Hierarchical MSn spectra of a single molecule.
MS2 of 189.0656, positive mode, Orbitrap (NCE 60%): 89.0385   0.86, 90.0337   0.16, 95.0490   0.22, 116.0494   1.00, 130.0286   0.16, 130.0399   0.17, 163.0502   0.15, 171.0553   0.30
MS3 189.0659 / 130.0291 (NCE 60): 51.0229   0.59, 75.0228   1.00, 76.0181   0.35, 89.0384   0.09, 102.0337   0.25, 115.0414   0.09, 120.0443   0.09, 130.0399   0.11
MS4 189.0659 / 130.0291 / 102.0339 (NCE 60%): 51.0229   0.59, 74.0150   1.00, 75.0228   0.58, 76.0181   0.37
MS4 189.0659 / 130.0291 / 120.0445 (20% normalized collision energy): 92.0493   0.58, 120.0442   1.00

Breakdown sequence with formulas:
C10H9N2O2+, minus C2H5NO gives C8H4NO+, minus CO gives C7H4N+
- Give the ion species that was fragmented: [M+H]+
- Formula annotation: C10H8N2O2
- Proposed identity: 2-(1H-pyrazol-1-yl)benzoic acid
- Annotated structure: O=C(O)c1ccccc1-n1cccn1
